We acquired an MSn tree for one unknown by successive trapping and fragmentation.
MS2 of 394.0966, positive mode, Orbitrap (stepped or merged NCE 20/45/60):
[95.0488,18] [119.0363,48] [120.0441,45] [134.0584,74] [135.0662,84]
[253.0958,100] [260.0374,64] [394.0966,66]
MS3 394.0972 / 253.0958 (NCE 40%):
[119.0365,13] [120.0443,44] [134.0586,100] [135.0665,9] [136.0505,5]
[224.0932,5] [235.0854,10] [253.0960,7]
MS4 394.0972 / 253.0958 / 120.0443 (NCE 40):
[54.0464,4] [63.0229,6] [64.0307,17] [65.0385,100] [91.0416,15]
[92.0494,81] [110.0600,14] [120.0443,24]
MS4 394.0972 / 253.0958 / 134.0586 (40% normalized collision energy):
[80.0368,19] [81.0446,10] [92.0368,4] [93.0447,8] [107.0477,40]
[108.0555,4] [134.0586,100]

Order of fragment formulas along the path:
C19H16N5O3S+, minus C6H5O2S gives C13H11N5O+, minus C6H5N4 gives C7H6NO+
C19H16N5O3S+, minus C6H5O2S gives C13H11N5O+, minus C7H5NO gives C6H6N4+
adduct: [M+H]+
formula: C19H15N5O3S
smiles: O=C(Nc1nc2ccncc2[nH]1)c1ccc(NS(=O)(=O)c2ccccc2)cc1
